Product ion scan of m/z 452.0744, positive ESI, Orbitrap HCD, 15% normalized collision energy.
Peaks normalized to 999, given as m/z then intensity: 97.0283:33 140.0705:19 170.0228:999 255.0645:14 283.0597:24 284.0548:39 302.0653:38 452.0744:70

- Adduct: [M+H]+
- What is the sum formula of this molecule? C13H18ClN7O7S
- Anyone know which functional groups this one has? amide, alcohol, primary amine, sulfonamide, imidazole, pyrimidine, aryl chloride
- Elucidated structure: CC(N)C(=O)NS(=O)(=O)OCC1OC(n2cnc3c(N)nc(Cl)nc32)C(O)C1O
- Substance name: Ascamycin
- Organism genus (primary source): Streptomyces
